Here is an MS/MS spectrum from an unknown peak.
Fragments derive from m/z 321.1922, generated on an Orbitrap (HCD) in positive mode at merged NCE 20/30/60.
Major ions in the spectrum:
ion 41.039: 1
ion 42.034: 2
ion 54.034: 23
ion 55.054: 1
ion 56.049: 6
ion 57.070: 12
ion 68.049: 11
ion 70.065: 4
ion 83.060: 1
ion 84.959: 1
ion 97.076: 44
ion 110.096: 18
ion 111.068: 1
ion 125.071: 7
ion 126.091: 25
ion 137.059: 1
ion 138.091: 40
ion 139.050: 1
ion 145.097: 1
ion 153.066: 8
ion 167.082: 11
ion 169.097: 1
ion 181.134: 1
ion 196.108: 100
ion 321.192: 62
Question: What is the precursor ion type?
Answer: [M+H]+
Question: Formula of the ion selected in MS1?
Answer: C16H25N4O3+
Question: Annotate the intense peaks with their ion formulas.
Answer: 196.108 C9H14N3O2+, 138.091 C8H12NO+, 126.091 C7H12NO+, 110.096 C7H12N+, 97.076 C5H9N2+, 68.049 C4H6N+, 57.070 C4H9+, 54.034 C3H4N+
Question: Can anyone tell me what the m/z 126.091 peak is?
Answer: C7H12NO+
Question: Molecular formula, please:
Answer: C16H24N4O3
Question: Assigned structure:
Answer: CC(C)(C)c1coc(CN2CCN3C(=O)N(CC)C(=O)C3C2)n1
